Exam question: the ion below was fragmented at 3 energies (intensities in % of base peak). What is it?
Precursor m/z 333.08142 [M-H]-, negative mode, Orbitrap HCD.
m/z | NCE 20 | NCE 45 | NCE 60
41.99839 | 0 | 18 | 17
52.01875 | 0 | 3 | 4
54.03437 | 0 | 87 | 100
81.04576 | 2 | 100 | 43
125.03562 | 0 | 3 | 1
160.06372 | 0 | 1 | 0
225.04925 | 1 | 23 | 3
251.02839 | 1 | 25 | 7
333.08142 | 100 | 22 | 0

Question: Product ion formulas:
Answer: 251.02839 C14H7N2OS-; 225.04925 C13H9N2S-; 81.04576 C4H5N2-; 41.99839 CNO-
Question: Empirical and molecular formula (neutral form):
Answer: C18H14N4OS
Question: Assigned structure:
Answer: Cn1nccc1C(=O)Nc1ccc(-c2nc3ccccc3s2)cc1
